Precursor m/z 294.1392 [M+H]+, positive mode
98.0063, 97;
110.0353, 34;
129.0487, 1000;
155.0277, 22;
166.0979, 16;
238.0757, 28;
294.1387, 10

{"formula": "C13H19N5OS", "smiles": "CN(Cc1cscn1)C(=O)Nc1cnn(C(C)(C)C)c1", "instrument": "Bruker timsTOF Pro 2", "collision_energy": "20 eV", "ccs": "173.2"}
